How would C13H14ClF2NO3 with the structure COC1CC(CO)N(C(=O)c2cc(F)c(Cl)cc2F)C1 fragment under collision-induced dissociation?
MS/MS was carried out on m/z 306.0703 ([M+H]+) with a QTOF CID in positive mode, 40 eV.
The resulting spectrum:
(146.981 10);(160.997 2);(174.976 100)
CCS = 161.9
